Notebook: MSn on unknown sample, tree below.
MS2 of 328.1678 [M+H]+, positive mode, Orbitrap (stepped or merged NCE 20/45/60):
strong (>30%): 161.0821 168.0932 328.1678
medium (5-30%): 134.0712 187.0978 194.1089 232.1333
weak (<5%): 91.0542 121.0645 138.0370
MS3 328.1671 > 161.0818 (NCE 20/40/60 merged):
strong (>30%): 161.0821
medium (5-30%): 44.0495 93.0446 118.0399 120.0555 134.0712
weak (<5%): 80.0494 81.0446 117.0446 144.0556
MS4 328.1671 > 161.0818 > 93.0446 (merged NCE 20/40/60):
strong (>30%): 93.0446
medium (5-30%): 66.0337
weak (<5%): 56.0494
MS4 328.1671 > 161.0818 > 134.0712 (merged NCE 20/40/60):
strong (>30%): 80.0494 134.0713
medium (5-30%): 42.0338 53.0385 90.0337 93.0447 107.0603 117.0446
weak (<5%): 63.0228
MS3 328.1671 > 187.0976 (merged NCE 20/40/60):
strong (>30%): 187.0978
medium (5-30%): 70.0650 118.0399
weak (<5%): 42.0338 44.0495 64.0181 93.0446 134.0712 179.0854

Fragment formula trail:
C16H19FN7+ -(C8H10FN3)-> C8H9N4+ -(C3H4N2)-> C5H5N2+
C16H19FN7+ -(C8H10FN3)-> C8H9N4+ -(CHN)-> C7H8N3+
C16H19FN7+ -(C6H8FN3)-> C10H11N4+
Top-ranked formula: C16H18FN7
2D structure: CCc1ncnc(N2CCN(c3ncnc4cc[nH]c34)CC2)c1F
